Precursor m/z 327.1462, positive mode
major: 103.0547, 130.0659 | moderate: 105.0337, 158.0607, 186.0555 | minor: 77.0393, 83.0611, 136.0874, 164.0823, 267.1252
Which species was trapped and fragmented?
[M+H]+
Formula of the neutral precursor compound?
C17H18N4O3
Can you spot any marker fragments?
77.0393 = phenyl
Enter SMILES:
CC(=O)NC(C)(C)c1noc(Cc2coc(-c3ccccc3)n2)n1
Instrument:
Bruker timsTOF Pro 2
Collision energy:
40 eV
CCS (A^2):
172.8
